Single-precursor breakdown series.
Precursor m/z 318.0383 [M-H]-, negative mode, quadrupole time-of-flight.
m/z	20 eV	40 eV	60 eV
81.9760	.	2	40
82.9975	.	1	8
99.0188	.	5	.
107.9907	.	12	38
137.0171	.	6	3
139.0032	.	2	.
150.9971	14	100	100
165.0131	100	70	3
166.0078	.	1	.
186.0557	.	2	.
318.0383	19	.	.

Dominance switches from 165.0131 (C7H5N2OS-) to 150.9971 (C6H3N2OS-) across the collision energy range.
FORMULA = C14H13N3O2S2
SMILES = O=C(Cn1cnc2ccsc2c1=O)NCCc1cccs1
NAME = 2-{4-oxo-3H,4H-thieno[3,2-d]pyrimidin-3-yl}-N-[2-(thiophen-2-yl)ethyl]acetamide
